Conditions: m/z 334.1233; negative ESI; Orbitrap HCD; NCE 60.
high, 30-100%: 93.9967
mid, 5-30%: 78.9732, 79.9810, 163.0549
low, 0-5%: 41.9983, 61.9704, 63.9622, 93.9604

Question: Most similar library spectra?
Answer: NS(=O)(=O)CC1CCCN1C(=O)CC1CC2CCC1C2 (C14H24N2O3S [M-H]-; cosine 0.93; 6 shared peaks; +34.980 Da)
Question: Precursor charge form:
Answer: [M-H]-
Question: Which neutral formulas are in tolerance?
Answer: C16H21N3O3S (+0.6 ppm), C14H23FNO5P (+2.4 ppm), C10H22N7O2PS (+3.7 ppm); 31 CHNOPSFCl formulas within 5 ppm
Question: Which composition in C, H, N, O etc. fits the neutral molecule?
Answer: C16H21N3O3S
Question: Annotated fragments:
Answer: 163.0549 C5H11N2O2S-; 93.9967 CH4NO2S-; 79.9810 H2NO2S-; 78.9732 HNO2S-
Question: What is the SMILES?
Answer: NS(=O)(=O)CC1CCCN1C(=O)NC1C2Cc3ccccc3C21
